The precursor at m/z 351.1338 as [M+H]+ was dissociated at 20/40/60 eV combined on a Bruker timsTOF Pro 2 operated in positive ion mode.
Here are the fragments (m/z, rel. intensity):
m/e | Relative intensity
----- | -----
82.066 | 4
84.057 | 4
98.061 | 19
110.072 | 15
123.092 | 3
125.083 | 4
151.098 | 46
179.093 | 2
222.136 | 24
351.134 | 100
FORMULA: C15H19ClN6O2
SMILES: Cc1nnc2n1CC(C(=O)NCCOc1ccc(Cl)cn1)N(C)C2
